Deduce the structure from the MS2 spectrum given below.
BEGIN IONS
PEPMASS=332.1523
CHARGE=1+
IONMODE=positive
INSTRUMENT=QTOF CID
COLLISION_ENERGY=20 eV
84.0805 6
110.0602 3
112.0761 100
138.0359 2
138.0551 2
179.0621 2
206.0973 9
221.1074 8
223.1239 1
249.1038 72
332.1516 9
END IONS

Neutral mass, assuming [M+H]+: 332.1523 - 1.0073 = 331.1450 Da.
Mass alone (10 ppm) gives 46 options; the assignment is C16H18FN5O2, error +1.7 ppm, RDBE 10.
Fragment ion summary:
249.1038 C13H14FN2O2+, loss of C3H5N3
206.0973 C12H13FNO+, loss of C4H6N4O
112.0761 C6H10NO+, loss of C10H9FN4O
110.0602 C6H8NO+, loss of C10H11FN4O
84.0805 C5H10N+, loss of C11H9FN4O2; tetrahydropyridinium (piperidine type)
Substructure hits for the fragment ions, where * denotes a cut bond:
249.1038 *C(=O)N1CCC(C(=O)Nc2cccc(F)c2)CC1
206.0973 *CCC(CC*)C(=O)Nc1cccc(F)c1
84.0805 *C1CCN(*)CC1
On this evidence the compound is N4-(3-fluorophenyl)-N1-(1H-pyrazol-4-yl)piperidine-1,4-dicarboxamide (C16H18FN5O2), SMILES O=C(Nc1cccc(F)c1)C1CCN(C(=O)Nc2cn[nH]c2)CC1.
